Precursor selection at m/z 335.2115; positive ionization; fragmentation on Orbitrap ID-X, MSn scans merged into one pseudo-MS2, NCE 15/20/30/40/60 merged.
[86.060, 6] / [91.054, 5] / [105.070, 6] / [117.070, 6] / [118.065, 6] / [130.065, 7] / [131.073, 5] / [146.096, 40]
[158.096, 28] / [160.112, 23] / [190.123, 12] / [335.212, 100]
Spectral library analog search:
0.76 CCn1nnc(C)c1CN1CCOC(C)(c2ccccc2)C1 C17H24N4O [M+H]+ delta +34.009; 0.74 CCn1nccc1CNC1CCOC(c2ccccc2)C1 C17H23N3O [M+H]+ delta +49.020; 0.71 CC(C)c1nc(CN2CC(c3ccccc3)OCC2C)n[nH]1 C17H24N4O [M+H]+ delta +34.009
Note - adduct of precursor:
[M+H]+
What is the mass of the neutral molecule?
334.2045
Candidate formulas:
C22H26N2O (-0.9 ppm), C14H28ClFN6 (-1.7 ppm), C17H26F4N2 (+3.0 ppm); 9 CHNOPSFCl formulas within 5 ppm
Molecular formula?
C22H26N2O
Annotate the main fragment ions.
190.123 C12H16NO+; 160.112 C11H14N+; 158.096 C11H12N+; 146.096 C10H12N+; 130.065 C9H8N+; 118.065 C8H8N+; 117.070 C9H9+; 105.070 C8H9+
Loss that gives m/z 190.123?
C10H11N
Which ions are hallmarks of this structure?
130.065 = indolylmethyl (quinolinium), 91.054 = benzyl/tropylium
Degrees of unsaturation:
11
In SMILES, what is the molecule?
c1ccc2c(C)c(C)n(CC(O)CN3CCc4ccccc4C3)c2c1
